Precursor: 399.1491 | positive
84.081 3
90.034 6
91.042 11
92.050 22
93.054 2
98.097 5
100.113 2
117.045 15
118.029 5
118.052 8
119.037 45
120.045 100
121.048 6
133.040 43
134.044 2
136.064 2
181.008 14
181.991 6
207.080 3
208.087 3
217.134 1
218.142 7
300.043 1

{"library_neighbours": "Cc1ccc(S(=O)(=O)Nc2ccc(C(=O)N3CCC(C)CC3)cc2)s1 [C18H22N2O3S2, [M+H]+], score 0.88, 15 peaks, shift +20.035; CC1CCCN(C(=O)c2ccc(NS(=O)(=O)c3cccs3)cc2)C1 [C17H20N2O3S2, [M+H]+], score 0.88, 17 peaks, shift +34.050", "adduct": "[M+H]+", "formula": "C20H22N4O3S", "smiles": "CC1CCCCN1C(=O)c1ccc(NS(=O)(=O)c2c[nH]c3ncccc23)cc1", "instrument": "Bruker timsTOF Pro 2", "collision_energy": "60 eV", "ccs": "200.6"}
